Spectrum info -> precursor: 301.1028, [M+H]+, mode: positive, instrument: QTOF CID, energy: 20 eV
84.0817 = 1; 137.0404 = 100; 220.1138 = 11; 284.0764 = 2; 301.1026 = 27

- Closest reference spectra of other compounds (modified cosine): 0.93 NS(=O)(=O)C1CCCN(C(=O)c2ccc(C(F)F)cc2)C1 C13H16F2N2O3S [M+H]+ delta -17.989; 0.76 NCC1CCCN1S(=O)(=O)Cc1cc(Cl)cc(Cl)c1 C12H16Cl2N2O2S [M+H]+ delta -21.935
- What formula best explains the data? C13H17FN2O3S
- Compound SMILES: Cc1cccc(C(=O)N2CCCC(S(N)(=O)=O)C2)c1F
- Name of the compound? 1-(2-fluoro-3-methylbenzoyl)piperidine-3-sulfonamide
